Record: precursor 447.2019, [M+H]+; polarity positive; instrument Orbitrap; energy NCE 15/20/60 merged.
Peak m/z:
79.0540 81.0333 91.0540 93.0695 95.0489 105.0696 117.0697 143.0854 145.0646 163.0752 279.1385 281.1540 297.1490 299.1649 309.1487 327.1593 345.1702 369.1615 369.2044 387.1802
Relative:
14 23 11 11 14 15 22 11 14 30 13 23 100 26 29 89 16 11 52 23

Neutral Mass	446.1941
Formula	C24H30O8
Precursor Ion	C24H31O8+
Fragments	369.2044 C23H29O4+, 327.1593 C20H23O4+, 309.1487 C20H21O3+, 297.1490 C19H21O3+, 163.0752 C10H11O2+
Class	Dicarboxylic acids and derivatives
Np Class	Terpenoids > Diterpenoids
Name	Gnaphalidin
Smiles	C12(CC(c3ccoc3)OC1OC(C)=O)C(C)CC(=O)C1(COC(C)=O)C2CCCC12CO2
